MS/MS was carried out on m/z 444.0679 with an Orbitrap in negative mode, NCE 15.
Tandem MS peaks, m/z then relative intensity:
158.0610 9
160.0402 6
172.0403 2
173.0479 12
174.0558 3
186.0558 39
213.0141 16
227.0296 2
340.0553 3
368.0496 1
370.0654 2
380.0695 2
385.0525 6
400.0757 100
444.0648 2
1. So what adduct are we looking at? [M-H]-
2. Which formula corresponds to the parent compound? C20H13F6NO4
3. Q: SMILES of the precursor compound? COc1cc(C=C(C#N)C(=O)O)ccc1OCc1ccc(C(F)(F)F)cc1C(F)(F)F
4. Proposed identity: PROTAC ERRalpha ligand 2
